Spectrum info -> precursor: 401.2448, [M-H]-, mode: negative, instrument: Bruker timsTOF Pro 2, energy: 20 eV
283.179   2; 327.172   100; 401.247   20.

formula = C23H34N2O4
name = tert-butyl (2S)-2-{[1-(2,2-dimethylpropanoyl)piperidin-4-yl]formamido}-2-phenylacetate
smiles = CC(C)(C)OC(=O)C(NC(=O)C1CCN(C(=O)C(C)(C)C)CC1)c1ccccc1
